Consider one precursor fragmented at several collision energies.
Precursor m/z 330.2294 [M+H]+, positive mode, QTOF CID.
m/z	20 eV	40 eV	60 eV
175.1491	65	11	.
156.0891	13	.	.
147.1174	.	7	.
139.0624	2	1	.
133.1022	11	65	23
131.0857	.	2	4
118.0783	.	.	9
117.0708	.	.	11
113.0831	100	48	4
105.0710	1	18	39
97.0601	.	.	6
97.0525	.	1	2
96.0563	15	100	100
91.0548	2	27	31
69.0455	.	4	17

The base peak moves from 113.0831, C4H9N4+, at the lowest energy to 96.0563, C4H6N3+, at the highest.
{"fragments": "175.1491 C13H19+, 156.0891 C5H10N5O+, 133.1022 C10H13+, 117.0708 C9H9+, 113.0831 C4H9N4+, 105.0710 C8H9+, 96.0563 C4H6N3+, 91.0548 C7H7+", "formula": "C18H27N5O", "smiles": "CC(C)c1ccc(C(NC(=O)NCc2ncn(C)n2)C(C)C)cc1"}
